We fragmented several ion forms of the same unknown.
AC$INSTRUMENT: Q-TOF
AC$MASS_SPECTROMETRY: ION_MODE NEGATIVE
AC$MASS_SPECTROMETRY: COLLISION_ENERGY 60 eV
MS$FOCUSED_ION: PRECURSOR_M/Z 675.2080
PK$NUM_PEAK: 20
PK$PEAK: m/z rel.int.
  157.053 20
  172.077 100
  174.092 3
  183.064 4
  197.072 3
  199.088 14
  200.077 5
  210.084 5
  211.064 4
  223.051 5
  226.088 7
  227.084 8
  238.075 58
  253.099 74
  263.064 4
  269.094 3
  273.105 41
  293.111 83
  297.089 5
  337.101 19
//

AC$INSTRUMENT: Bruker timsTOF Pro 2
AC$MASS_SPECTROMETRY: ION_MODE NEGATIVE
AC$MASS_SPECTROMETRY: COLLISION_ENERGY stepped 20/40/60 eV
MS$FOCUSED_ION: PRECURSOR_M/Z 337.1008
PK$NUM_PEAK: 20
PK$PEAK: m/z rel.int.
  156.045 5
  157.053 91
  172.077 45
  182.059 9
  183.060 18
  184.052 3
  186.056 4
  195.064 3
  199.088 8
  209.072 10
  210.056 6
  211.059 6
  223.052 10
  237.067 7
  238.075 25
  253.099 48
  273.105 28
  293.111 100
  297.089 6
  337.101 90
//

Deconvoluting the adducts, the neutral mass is 338.1076 from 675.2080 as [2M-H]-; 338.1081 from 337.1008 as [M-H]-.
Neutral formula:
C16H16F2N2O4
Base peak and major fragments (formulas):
from the [M-H]- precursor, 293.111 C15H15F2N2O2-; 238.075 C14H10N2O2-; 209.072 C13H9N2O-; 172.077 C11H10NO-; 157.053 C10H7NO-
SMILES:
COc1ccc2cc(C(=O)NC(CC(F)F)C(=O)O)c(C)nc2c1
